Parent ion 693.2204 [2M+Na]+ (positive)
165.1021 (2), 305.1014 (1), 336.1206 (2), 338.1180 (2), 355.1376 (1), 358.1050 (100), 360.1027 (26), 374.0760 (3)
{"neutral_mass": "335.1149", "formula": "C15H18ClN5O2", "groups": "amide; methoxy; pyridine; piperidine; aryl chloride", "smiles": "COCc1n[nH]c(C2CCCCN2C(=O)c2ccncc2Cl)n1", "instrument": "Bruker timsTOF Pro 2", "collision_energy": "stepped 20/40/60 eV", "ccs": "248.6"}
